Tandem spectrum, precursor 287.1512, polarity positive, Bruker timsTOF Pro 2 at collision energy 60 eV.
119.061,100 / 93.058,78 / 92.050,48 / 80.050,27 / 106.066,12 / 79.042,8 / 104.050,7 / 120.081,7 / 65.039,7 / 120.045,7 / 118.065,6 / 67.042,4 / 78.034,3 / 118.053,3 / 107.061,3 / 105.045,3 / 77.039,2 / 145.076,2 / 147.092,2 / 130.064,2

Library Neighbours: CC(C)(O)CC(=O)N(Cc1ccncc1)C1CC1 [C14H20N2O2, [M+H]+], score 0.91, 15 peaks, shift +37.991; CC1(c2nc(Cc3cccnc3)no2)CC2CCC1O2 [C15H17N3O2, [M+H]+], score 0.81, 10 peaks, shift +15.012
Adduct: [M+H]+
Candidate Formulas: C12H19FN4O3 (-0.7 ppm), C14H23ClN2O2 (-3.1 ppm), C15H18N4O2 (+3.3 ppm), C11H23FO7 (+4.0 ppm), C10H19ClN8 (+6.3 ppm); 22 CHNOPSFCl formulas within 10 ppm
Formula: C15H18N4O2
Fragments: 120.045 C7H6NO+, 119.061 C7H7N2+, 118.065 C8H8N+, 104.050 C7H6N+, 93.058 C6H7N+, 92.050 C6H6N+, 80.050 C5H6N+, 79.042 C5H5N+
Groups: urea, pyridine
Smiles: Cc1noc(C)c1NC(=O)N(Cc1ccncc1)C1CC1
